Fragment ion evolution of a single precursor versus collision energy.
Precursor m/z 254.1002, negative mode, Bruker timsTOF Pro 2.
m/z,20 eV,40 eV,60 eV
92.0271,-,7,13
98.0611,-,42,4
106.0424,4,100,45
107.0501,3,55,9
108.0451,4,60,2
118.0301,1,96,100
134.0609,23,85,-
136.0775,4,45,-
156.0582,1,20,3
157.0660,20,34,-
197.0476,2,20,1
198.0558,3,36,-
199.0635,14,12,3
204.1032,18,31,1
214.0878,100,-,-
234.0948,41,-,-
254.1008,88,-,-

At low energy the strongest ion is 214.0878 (C13H12NO2-), but at high energy 118.0301 (C7H4NO-) outgrows it.
Q: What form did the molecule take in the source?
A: [M-H]-
Q: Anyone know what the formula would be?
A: C13H15F2NO2
Q: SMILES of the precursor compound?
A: CC1C(C(=O)N(C)Cc2cccc(O)c2)C1(F)F
